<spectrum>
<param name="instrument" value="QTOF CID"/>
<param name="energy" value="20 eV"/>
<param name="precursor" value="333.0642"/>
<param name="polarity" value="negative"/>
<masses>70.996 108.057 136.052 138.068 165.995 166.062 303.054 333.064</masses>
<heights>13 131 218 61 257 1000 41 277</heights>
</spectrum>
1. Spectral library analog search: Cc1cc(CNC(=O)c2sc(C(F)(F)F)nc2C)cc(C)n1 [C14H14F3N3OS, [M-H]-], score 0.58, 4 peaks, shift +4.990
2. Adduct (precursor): [M-H]-
3. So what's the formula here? C12H13F3N4O2S
4. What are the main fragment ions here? 166.062 C7H8N3O2-; 165.995 C5H3F3NS-; 138.068 C6H8N3O-; 136.052 C6H6N3O-; 108.057 C5H6N3-
5. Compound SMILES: Cc1nc(C(F)(F)F)sc1C(=O)NC(CO)c1ccnn1C
